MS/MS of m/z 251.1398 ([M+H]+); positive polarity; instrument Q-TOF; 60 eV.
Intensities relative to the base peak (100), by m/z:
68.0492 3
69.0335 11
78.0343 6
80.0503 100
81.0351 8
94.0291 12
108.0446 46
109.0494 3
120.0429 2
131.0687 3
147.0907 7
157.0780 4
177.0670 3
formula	C13H18N2O3
smiles	C(=O)(c1ncoc1C1CC1)N(CCOC)C1CC1
name	N,5-dicyclopropyl-N-(2-methoxyethyl)-1,3-oxazole-4-carboxamide
